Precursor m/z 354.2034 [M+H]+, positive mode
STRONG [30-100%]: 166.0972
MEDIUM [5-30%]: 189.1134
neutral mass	353.1964
formula	C18H23N7O
smiles	CCCc1cc(NC(=O)N2CCN(c3ccc(C#N)cn3)CC2)n(C)n1
name	4-(5-cyanopyridin-2-yl)-N-(1-methyl-3-propyl-1H-pyrazol-5-yl)piperazine-1-carboxamide
instrument	Orbitrap ID-X
collision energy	15% (normalized)
